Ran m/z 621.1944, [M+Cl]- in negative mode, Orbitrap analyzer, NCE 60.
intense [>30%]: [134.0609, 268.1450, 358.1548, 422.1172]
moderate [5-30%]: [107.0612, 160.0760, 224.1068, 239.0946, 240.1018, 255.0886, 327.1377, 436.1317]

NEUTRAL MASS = 586.2250
FORMULA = C32H34N4O5S
PRECURSOR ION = C32H34ClN4O5S-
FRAGMENTS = 422.1172 C22H20N3O4S-, 268.1450 C16H18N3O-, 134.0609 C8H8NO-
GROUPS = amide, methoxy, aniline nitrogen, sulfonamide, benzene ring
NAME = Orexin 2 Receptor Agonist
SMILES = COc1ccc(-c2cccc(C(=O)N(C)C)c2)cc1S(=O)(=O)Nc1cccc(NCCNC(=O)c2cccc(C)c2)c1
